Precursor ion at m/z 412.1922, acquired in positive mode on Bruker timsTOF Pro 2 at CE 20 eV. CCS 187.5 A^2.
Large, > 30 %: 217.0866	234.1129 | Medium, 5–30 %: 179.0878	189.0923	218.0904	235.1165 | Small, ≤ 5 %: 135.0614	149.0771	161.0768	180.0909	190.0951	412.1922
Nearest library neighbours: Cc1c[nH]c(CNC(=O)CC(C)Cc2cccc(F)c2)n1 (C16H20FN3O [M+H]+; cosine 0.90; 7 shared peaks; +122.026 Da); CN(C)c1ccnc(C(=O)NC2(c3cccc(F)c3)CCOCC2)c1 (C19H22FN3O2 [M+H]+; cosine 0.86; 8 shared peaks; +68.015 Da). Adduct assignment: [M+H]+. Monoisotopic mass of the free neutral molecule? 411.1846. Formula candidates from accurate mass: C24H26FNO4 (+0.8 ppm), C25H22FN5 (-2.4 ppm), C19H30ClN5OS (-2.5 ppm), C22H25F4NO2 (+6.8 ppm); 99 CHNOPSFCl formulas within 10 ppm. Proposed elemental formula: C24H26FNO4. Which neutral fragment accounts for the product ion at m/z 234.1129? C11H11FO. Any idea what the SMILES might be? COc1ccc2c(c1)C1(CCO2)CC1C(=O)NC1(c2cccc(F)c2)CCOCC1.
